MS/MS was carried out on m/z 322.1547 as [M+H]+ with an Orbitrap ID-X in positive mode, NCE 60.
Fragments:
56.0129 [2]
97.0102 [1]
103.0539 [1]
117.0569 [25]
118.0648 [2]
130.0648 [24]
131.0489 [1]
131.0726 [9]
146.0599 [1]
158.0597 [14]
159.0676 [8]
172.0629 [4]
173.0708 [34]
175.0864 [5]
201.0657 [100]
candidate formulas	C11H20F5N3O2 (-0.4 ppm), C19H19N3O2 (-0.9 ppm), C14H22F3N3S (-3.8 ppm); 17 CHNOPSFCl formulas within 5 ppm
formula	C19H19N3O2
smiles	C(=O)(NCCc1ccccc1)NCc1ccc(-c2ccco2)nc1
